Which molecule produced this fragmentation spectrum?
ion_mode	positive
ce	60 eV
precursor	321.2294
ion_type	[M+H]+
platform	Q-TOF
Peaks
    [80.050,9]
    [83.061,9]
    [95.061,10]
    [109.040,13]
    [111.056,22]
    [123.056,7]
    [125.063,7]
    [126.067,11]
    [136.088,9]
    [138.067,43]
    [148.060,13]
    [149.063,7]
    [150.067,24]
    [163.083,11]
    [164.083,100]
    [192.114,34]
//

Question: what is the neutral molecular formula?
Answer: C17H28N4O2
Question: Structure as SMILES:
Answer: C1CCC(NC2CC(C)OC(C)C2)CN1c1nccn(C)c1=O
Question: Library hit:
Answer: 3-{3-[(2,6-dimethyloxan-4-yl)amino]piperidin-1-yl}-1-methyl-1,2-dihydropyrazin-2-one
